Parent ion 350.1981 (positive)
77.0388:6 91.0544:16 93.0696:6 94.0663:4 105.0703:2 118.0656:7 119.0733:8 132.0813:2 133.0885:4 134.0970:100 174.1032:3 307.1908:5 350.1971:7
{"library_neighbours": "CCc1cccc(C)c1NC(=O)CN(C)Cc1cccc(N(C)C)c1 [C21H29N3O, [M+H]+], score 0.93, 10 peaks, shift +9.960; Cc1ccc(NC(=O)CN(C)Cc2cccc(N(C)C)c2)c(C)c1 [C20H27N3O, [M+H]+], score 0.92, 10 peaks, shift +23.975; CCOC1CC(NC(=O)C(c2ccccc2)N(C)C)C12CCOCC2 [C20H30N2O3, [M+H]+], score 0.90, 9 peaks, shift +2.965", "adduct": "[M+H]+", "formula": "C20H23N5O", "precursor_ion": "C20H24N5O+", "fragments": "134.0970 C9H12N+, 133.0885 C9H11N+, 119.0733 C8H9N+, 118.0656 C8H8N+, 93.0696 C7H9+, 91.0544 C7H7+, 77.0388 C6H5+", "diagnostic_ions": "91.0544 = benzyl/tropylium, 77.0388 = phenyl", "smiles": "CN(C)c1cccc(CNC(=O)Nc2nn(C)cc2-c2ccccc2)c1", "instrument": "Bruker timsTOF Pro 2", "collision_energy": "stepped 20/40/60 eV", "ccs": "182.3"}
